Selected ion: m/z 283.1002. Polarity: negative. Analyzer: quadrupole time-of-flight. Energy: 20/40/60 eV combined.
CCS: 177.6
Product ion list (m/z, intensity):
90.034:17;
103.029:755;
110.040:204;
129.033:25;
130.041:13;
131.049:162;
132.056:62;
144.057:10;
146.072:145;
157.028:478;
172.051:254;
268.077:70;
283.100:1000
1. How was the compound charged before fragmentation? [M-H]-
2. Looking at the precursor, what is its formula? C15H12FN4O-
3. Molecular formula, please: C15H13FN4O
4. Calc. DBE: 11
5. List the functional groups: amide; aniline nitrogen; nitrile; benzene ring; pyridine; aryl fluoride
6. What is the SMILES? CN(CC(=O)Nc1cccc(F)c1)c1ccc(C#N)nc1
7. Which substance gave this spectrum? 2-[(6-cyanopyridin-3-yl)(methyl)amino]-N-(3-fluorophenyl)acetamide
